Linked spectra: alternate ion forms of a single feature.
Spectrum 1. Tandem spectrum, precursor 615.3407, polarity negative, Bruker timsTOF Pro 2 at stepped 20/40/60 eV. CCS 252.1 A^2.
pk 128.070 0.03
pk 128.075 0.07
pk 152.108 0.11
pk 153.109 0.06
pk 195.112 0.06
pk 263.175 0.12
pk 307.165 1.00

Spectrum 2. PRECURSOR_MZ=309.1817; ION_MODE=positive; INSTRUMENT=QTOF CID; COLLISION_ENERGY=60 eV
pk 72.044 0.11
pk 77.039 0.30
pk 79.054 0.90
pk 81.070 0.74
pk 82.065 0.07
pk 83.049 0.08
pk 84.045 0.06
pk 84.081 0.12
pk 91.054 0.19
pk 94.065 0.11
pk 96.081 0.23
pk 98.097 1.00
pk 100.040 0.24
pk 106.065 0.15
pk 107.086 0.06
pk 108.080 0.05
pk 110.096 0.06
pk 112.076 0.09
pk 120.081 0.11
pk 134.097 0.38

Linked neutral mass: 308.1740 from 615.3407 as [2M-H]-, 308.1744 from 309.1817 as [M+H]+
Q: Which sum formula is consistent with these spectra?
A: C16H24N2O4
Q: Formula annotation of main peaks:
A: from the [2M-H]- precursor, 307.165 C16H23N2O4-; 263.175 C15H23N2O2-; 152.108 C9H14NO-; 128.070 C6H10NO2-
Q: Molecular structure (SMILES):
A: CC1CN(C(=O)CCc2ncc(C(C)(C)C)o2)CC1C(=O)O
